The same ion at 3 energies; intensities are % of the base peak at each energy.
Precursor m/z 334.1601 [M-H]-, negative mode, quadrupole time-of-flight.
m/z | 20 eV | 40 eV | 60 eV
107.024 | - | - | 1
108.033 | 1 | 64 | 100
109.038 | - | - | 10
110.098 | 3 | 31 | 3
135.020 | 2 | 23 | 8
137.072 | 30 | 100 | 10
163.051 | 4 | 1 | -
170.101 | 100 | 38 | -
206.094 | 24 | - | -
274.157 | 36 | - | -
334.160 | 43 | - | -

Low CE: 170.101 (C9H16NS-) most intense. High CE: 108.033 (C5H4N2O-) most intense.
1. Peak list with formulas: 274.157 C15H20N3O2-; 206.094 C10H12N3O2-; 170.101 C9H16NS-; 137.072 C7H9N2O-; 135.020 C6H3N2O2-; 110.098 C7H12N-; 108.033 C5H4N2O-
2. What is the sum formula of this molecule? C17H25N3O2S
3. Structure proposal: C1N(C(=O)Nc2ccc(=O)n(CC)c2)CCSC12CCCCC2
